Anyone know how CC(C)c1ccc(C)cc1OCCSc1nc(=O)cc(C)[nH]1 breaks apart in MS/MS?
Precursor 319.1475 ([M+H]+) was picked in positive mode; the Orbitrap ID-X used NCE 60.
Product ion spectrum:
ion 169.0429: 1.000
ion 142.0319: 0.562
ion 110.0597: 0.471
ion 84.0440: 0.441
ion 126.0005: 0.216
ion 86.0055: 0.193
ion 103.0321: 0.170
ion 42.0336: 0.150
ion 109.0393: 0.136
ion 105.0695: 0.131
ion 121.0645: 0.108
ion 128.0162: 0.107
ion 67.0174: 0.095
ion 69.0331: 0.077
ion 135.0801: 0.063
